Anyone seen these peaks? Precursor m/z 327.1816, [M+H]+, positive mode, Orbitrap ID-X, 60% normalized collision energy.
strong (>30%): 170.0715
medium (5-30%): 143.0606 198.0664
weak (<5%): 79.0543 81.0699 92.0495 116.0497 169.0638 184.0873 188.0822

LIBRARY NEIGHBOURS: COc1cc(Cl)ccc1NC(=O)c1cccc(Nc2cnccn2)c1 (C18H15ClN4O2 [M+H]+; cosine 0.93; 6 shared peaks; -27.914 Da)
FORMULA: C18H22N4O2
FRAGMENTS: 198.0664 C11H8N3O+; 170.0715 C10H8N3+; 143.0606 C9H7N2+; 92.0495 C6H6N+
SMILES: COC1(C)CCN(C(=O)c2cccc(Nc3cnccn3)c2)CC1
